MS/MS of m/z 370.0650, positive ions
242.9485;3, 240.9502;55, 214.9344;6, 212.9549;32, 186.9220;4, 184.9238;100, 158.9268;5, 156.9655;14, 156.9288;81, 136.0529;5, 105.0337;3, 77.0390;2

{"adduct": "[M+H]+", "formula": "C16H20BrNO4", "diagnostic_ions": "105.0337 = benzoyl, 77.0390 = phenyl", "smiles": "COC1(C(C)NC(=O)c2cc(Br)c3c(c2)OCCO3)CCC1", "instrument": "Bruker timsTOF Pro 2", "collision_energy": "60 eV", "ccs": "180.7"}
